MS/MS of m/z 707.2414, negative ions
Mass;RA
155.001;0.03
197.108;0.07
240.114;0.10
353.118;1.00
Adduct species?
[2M-H]-
Which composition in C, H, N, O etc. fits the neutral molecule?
C19H19ClN4O
Can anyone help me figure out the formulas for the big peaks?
353.118 C19H18ClN4O-, 240.114 C14H14N3O-, 197.108 C13H13N2-
Which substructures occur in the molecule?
amide; benzene ring; pyridine; piperidine; imidazole; aryl chloride
Structure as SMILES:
O=C(c1ccncc1Cl)N1CCC(Cc2nc3ccccc3[nH]2)CC1
Which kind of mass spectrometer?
Bruker timsTOF Pro 2
Collision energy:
60 eV
CCS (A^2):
260.1
